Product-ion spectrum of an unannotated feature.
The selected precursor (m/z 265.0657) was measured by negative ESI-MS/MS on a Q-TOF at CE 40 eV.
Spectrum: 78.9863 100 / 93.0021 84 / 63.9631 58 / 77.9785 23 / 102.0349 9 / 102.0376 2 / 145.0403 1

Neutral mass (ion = [M-H]-): 265.0657 + 1.0073 = 266.0730 Da.
Mass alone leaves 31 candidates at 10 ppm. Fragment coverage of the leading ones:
C12H14N2O3S +1.7 ppm, 100%
C9H15FN2O4S -2.6 ppm, 96%
C10H19O4PS -4.5 ppm, 95%
C7H14F4N2O2S +6.6 ppm, 97%
The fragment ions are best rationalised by C12H14N2O3S (delta +1.7 ppm, RDBE 7).
Subformula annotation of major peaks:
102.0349 C7H4N-, loss of C5H9NO3S
93.0021 C2H5O2S-, loss of C10H8N2O
78.9863 CH3O2S-, loss of C11H10N2O
77.9785 CH2O2S-, loss of C11H11N2O
63.9631 O2S-, loss of C12H13N2O
Annotated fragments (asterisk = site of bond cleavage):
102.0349 *c1ccc(C#N)cc1
93.0021 *CS(C)(=O)=O
78.9863 *S(C)(=O)=O
77.9785 *S(C)(=O)=O
Output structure CC(CS(C)(=O)=O)NC(=O)c1ccc(C#N)cc1, formula C12H14N2O3S.
